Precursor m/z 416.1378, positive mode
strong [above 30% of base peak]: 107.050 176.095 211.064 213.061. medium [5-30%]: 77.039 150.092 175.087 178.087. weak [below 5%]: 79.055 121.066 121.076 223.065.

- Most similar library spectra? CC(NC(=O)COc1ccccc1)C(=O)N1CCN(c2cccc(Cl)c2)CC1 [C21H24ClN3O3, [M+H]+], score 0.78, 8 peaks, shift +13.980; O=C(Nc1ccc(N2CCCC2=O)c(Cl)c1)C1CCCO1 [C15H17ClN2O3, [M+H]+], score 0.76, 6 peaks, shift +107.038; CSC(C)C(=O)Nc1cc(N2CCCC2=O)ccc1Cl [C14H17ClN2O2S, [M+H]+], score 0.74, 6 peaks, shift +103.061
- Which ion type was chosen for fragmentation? [M+H]+
- Assigned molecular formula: C21H22ClN3O4
- Proposed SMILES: CC(NC(=O)COc1ccccc1)C(=O)Nc1ccc(N2CCCC2=O)c(Cl)c1
- MS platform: Bruker timsTOF Pro 2
- Energy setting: 40 eV
- Collision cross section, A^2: 192.6
